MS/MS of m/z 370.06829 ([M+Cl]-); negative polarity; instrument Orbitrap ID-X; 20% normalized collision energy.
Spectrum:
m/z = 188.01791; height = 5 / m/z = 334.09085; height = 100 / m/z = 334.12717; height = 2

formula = C17H18FNO3S
fragments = 334.09085 C17H17FNO3S-; 188.01791 C10H6NOS-
smiles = Cc1cc(F)ccc1S(=O)(=O)NCC1(O)Cc2ccccc2C1
